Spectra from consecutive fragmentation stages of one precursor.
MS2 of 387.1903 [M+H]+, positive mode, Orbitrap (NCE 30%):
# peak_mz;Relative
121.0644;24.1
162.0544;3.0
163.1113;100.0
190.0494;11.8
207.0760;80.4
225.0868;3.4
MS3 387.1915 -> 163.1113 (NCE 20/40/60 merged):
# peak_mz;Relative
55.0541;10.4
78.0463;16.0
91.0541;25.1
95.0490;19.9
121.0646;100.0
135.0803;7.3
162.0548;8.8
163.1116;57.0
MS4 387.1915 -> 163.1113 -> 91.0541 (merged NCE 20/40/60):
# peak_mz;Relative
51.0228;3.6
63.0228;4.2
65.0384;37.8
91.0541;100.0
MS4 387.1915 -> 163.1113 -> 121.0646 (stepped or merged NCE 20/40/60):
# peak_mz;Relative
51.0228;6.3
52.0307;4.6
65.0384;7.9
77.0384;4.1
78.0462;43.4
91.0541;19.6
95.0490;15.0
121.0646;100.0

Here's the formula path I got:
C21H27N2O5+ -(C10H12N2O4)-> C11H15O+ -(C4H8O)-> C7H7+
C21H27N2O5+ -(C10H12N2O4)-> C11H15O+ -(C3H6)-> C8H9O+
Q: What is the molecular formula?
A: C21H26N2O5
Q: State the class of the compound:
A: Organoheterocyclic compounds > Benzoxazines > Benzoxazinones
Q: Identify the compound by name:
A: Olodaterol
Q: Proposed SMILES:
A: c1(CC(C)(C)NCC(O)c2cc(O)cc3c2OCC(=O)N3)ccc(OC)cc1
